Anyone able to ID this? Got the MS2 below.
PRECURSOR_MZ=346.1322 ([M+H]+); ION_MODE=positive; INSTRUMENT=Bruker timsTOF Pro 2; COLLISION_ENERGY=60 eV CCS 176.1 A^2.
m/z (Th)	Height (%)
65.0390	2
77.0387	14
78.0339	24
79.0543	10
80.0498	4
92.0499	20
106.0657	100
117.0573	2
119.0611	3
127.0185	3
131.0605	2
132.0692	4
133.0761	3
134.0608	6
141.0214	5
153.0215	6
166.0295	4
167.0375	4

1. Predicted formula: C18H20ClN3O2
2. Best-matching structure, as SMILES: O=C(CCc1cccnc1)Nc1cccc(Cl)c1N1CCOCC1
